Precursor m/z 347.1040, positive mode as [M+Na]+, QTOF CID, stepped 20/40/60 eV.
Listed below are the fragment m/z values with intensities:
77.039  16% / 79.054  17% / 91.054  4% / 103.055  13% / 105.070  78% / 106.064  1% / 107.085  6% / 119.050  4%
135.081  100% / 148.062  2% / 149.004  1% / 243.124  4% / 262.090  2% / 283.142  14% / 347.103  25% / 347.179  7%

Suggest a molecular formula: C15H20N2O4S. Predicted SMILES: COc1ccc(C)cc1CS(=O)(=O)Cc1nnc(C(C)C)o1.
